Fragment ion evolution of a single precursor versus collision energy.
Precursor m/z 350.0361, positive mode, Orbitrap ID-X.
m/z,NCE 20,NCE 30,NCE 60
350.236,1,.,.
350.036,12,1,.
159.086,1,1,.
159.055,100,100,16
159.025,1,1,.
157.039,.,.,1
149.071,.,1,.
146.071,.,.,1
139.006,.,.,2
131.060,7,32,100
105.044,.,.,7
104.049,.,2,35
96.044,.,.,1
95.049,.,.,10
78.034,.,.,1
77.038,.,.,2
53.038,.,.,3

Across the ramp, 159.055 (C9H7N2O+) is the base peak at the low end and 131.060 (C8H7N2+) at the high end.
Q: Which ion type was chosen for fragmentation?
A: [M+H]+
Q: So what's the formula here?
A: C15H12ClN3O3S
Q: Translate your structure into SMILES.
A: O=S(=O)(NCc1nccnc1-c1ccco1)c1ccccc1Cl
